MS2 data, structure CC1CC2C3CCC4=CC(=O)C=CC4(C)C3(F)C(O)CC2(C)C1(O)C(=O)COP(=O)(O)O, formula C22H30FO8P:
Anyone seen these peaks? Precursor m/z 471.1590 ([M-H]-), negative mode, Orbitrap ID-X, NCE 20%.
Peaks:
strong at m/z 471.157.
medium at m/z 96.969,78.959.
weak at m/z 441.147.
